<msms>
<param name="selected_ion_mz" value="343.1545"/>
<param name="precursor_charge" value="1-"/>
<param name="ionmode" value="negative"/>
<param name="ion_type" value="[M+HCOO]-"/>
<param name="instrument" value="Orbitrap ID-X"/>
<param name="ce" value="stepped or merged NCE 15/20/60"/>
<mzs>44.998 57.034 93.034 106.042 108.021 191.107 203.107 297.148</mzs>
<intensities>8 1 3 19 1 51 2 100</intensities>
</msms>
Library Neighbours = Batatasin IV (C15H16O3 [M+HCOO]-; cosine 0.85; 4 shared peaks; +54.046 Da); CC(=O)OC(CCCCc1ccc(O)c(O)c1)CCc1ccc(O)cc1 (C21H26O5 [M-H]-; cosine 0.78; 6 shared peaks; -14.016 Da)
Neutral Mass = 298.1569
Candidate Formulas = C13H23N4O2P (+1.5 ppm), C19H22O3 (-2.0 ppm), C12H22N6OS (-4.3 ppm), C12H28ClN2O2P (-4.7 ppm), C12H27FN2OS2 (+4.7 ppm); 13 CHNOPSFCl formulas within 5 ppm
Formula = C19H22O3
Fragments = 297.148 C19H21O3-; 191.107 C12H15O2-; 106.042 C7H6O-
Neutral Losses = CH2O2 (formic acid from the adduct) to 297.148
Np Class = Shikimates and Phenylpropanoids / Diarylheptanoids / Linear diarylheptanoids
Smiles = O=C(CCCCc1ccc(O)cc1)CCc1ccc(O)cc1
Name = Acerogenin G
